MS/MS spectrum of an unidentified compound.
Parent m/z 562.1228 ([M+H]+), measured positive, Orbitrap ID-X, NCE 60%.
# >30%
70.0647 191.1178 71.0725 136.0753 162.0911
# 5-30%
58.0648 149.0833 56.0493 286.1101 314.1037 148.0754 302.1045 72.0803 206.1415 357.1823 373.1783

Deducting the [M+H]+ adduct from the precursor gives 562.1228 - 1.0073 = 561.1155 Da.
Allowing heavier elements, C23H28BrN7O3S fits at -0.4 ppm (RDBE 13).
The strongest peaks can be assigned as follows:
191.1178 C11H15N2O+, loss of C12H14BrN5O2S
162.0911 C10H12NO+, loss of C13H17BrN6O2S
136.0753 C8H10NO+, loss of C15H19BrN6O2S
71.0725 C4H9N+, loss of C19H20BrN6O3S
70.0647 C4H8N+, loss of C19H21BrN6O3S
58.0648 C3H8N+, loss of C20H21BrN6O3S
56.0493 C3H6N+, loss of C20H23BrN6O3S
So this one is ALK inhibitor 1, C23H28BrN7O3S, with SMILES CNS(=O)(=O)c1ccccc1Nc1nc(Nc2ccc(N3CCN(C)CC3)cc2OC)ncc1Br.
